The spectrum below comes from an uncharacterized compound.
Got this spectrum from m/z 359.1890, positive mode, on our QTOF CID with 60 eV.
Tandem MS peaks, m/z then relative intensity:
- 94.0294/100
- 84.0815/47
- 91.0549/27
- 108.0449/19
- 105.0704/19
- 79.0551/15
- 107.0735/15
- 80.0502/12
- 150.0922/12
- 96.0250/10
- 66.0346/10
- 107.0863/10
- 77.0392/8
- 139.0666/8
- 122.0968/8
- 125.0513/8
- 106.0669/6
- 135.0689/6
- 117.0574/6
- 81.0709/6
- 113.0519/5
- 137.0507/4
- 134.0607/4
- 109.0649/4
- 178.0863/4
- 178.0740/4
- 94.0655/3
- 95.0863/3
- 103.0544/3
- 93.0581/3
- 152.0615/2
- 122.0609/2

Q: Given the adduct [M+H]+, what is the neutral mass? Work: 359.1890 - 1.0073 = 358.1817 Da.
Accurate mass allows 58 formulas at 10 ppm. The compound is C19H23FN4O2 (+3.4 ppm, 10 rings plus double bonds).
The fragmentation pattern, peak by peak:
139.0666 C7H8FN2+, loss of C12H16N2O2
137.0507 C7H6FN2+, loss of C12H18N2O2
125.0513 C6H6FN2+, loss of C13H18N2O2
122.0968 C8H12N+, loss of C11H12FN3O2
113.0519 C5H6FN2+, loss of C14H18N2O2
108.0449 C6H6NO+, loss of C13H18FN3O
96.0250 C5H3FN+, loss of C14H21N3O2
Suggested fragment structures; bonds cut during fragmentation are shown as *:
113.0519 *N(*)c1ccc(F)cn1
108.0449 *Cc1cc(*)cc(O)n1
96.0250 *c1ccc(F)cn1
It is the C19H23FN4O2 compound drawn as C1CN(c2ccc(F)cn2)CCN1C(=O)c1cc(O)nc(CC(C)C)c1.
